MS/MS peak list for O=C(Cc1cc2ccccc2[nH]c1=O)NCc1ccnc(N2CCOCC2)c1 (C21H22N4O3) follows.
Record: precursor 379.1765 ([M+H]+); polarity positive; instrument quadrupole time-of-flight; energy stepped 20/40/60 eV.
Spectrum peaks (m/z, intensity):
# Dominant
158.061 [C10H8NO+],379.177 [C21H23N4O3+]
# Intermediate
130.066 [C9H8N+],186.056 [C11H8NO2+],194.129 [C10H16N3O+]
# Minor
121.076 [C7H9N2+],150.103 [C8H12N3+],177.103 [C10H13N2O+],193.121
